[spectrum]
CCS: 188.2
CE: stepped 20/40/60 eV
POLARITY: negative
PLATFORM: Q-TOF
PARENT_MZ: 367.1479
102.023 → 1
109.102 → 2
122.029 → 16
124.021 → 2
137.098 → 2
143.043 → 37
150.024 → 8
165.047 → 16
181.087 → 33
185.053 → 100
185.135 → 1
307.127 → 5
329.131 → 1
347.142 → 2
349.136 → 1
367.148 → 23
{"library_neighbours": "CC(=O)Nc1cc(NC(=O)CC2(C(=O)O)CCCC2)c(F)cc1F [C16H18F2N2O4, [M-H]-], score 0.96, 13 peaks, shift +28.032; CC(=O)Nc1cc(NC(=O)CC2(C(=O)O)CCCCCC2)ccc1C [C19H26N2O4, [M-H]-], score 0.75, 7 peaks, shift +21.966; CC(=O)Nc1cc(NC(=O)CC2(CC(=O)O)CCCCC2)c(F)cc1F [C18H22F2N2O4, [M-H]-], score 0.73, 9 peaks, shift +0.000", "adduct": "[M-H]-", "neutral_mass": "368.1548", "formula": "C18H22F2N2O4", "precursor_ion": "C18H21F2N2O4-", "smiles": "CC(=O)Nc1cc(NC(=O)CC2(C(=O)O)CCCCCC2)c(F)cc1F"}
